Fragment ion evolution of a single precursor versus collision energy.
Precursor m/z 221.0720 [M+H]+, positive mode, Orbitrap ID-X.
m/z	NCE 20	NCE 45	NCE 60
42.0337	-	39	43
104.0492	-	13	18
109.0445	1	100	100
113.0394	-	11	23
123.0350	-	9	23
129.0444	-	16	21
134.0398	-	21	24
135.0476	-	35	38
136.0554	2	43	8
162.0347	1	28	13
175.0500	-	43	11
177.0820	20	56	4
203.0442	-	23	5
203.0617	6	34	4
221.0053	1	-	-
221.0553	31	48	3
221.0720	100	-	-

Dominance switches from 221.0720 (C11H10FN2O2+) to 109.0445 (C7H6F+) across the collision energy range.
{"formula": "C11H9FN2O2", "smiles": "Cc1nn(-c2ccc(F)cc2)cc1C(=O)O"}
